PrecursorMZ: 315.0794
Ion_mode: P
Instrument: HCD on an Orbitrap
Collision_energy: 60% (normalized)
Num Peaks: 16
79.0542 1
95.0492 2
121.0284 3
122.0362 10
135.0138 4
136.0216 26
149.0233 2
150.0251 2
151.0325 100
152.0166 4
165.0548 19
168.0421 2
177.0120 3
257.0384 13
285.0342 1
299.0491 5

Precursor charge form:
[M+H]+
Which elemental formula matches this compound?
C16H14N2O3S
Which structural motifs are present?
amide, methoxy, benzene ring, thiazole
Can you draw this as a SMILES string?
COc1cccc(C(=O)Nc2ccc3ncsc3c2)c1OC
